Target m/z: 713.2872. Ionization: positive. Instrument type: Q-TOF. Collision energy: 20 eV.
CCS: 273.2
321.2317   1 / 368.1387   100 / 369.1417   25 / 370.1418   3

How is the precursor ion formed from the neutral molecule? [2M+Na]+
Which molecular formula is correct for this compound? C18H20FN3O3
Report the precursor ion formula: C36H40F2N6NaO6+
Fragment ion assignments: 368.1387 C18H20FN3NaO3+
